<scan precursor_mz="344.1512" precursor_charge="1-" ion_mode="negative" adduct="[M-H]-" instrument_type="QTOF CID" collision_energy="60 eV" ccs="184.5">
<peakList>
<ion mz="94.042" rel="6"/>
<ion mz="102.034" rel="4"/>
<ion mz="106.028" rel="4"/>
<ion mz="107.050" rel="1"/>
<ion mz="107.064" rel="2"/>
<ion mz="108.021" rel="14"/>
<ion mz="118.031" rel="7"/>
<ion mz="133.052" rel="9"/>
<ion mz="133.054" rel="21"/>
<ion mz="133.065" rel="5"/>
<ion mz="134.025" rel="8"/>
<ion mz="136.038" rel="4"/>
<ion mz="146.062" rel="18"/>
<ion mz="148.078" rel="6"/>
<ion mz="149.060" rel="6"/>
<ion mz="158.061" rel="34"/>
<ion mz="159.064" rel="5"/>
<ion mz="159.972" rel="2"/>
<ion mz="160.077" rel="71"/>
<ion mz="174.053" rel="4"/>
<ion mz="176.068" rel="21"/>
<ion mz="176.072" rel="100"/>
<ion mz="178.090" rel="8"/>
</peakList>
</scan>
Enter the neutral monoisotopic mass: 345.1576. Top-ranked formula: C19H23NO5. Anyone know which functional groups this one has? carboxylic acid, amide, benzene ring. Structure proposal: C12(C(=O)NCc3ccc4c(c3)OCCCO4)CCC(C(=O)O)(CC1)C2.
